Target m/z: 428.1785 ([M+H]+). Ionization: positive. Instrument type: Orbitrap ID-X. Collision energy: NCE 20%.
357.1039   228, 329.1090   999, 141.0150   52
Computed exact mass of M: 427.1707
Formula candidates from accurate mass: C19H35Cl2NO3S (-0.6 ppm), C18H21N9O4 (-1.0 ppm), C23H23F2N3O3 (+1.1 ppm), C23H26FN3O2S (-4.1 ppm); 74 CHNOPSFCl formulas within 5 ppm
Chemical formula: C23H23F2N3O3
Which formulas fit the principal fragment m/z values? 329.1090 C21H14FN2O+; 141.0150 C7H3F2O+
Neutral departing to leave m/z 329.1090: C2H10FNO2
Structure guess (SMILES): CC(=O)Nc1ccc2c(c1)CN(C(=O)c1c(F)cccc1F)C(C(=O)N1CCCC1)C2
Name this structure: N-[2-(2,6-DIFLUOROBENZOYL)-3-(PYRROLIDINE-1-CARBONYL)-1,2,3,4-TETRAHYDROISOQUINOLIN-7-YL]ACETAMIDE
